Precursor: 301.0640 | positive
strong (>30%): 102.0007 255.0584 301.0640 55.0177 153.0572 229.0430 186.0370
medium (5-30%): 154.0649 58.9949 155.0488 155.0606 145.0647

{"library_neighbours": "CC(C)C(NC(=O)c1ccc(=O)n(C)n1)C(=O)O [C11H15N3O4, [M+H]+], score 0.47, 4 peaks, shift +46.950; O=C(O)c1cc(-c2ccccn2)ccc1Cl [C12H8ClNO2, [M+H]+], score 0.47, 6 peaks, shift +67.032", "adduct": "[M+H]+", "neutral_mass": "300.0569", "formula": "C15H12N2O3S", "smiles": "O=C(O)CCSc1nnc(-c2ccc3ccccc3c2)o1", "instrument": "Orbitrap ID-X", "collision_energy": "NCE 20/30/60 merged"}
